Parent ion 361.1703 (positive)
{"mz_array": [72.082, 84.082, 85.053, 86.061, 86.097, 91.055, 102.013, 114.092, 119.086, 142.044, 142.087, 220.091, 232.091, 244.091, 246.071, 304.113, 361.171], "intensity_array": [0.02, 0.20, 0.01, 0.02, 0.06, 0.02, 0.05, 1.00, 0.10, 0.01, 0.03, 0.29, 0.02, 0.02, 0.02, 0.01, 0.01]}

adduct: [M+H]+
candidate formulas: C19H30Cl2O2 (+2.0 ppm), C18H24N4O2S (+2.9 ppm), C12H24ClF3N6O (-6.1 ppm), C15H26Cl2N6 (+9.5 ppm); 73 CHNOPSFCl formulas within 10 ppm
formula: C18H24N4O2S
precursor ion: C18H25N4O2S+
fragments: 220.091 C11H14N3S+, 114.092 C6H12NO+, 84.082 C5H10N+
smiles: CCN1CCOC(C(=O)Nc2nnc(C(C)(C)c3ccccc3)s2)C1
instrument: Bruker timsTOF Pro 2
collision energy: 40 eV
ccs: 191.9
